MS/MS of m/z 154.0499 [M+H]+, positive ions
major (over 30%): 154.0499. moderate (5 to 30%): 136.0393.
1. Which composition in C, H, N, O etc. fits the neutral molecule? C7H7NO3
2. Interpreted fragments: 136.0393 C7H6NO2+
3. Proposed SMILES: Cn1cccc(C(=O)O)c1=O
4. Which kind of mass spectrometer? Orbitrap ID-X
5. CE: NCE 20
